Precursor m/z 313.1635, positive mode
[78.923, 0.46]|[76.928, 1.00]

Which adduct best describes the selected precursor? [M+Na]+
Neutral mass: 290.1743
Give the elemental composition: C15H22N4O2
Any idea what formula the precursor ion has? C15H22N4NaO2+
Instrument: Orbitrap ID-X
Energy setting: 60% (normalized)
